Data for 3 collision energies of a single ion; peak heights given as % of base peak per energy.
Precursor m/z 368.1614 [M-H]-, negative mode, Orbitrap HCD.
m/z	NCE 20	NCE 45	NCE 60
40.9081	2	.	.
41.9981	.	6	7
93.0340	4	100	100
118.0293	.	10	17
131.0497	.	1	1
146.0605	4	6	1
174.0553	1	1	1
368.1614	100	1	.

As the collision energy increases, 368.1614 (C20H22N3O4-) gives way to 93.0340 (C6H5O-) as the dominant ion.
Assign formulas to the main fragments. 118.0293 C7H4NO-; 93.0340 C6H5O-. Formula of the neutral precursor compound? C20H23N3O4. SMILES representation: C1COCCC1(C#N)CCCN1C(=O)NC2(CCOc3ccccc32)C1=O.
